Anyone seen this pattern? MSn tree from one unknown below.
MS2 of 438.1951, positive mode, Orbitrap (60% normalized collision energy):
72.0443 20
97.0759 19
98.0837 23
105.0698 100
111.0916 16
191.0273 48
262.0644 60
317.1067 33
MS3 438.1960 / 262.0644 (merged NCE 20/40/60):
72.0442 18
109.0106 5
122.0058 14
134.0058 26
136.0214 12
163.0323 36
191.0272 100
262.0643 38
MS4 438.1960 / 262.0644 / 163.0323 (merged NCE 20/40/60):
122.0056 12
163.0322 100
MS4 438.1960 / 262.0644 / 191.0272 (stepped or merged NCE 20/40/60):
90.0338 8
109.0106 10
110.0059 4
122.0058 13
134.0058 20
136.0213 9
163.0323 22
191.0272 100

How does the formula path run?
C23H28N5O2S+, minus C11H16N2 gives C12H12N3O2S+, minus C4H5NO2 gives C8H7N2S+
C23H28N5O2S+, minus C11H16N2 gives C12H12N3O2S+, minus C3H5NO gives C9H7N2OS+
Q: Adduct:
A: [M+H]+
Q: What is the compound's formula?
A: C23H27N5O2S
Q: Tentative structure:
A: CC(NC(=O)Cn1nc(C(=O)N2CCN(C)CC2)cc1-c1cccs1)c1ccccc1
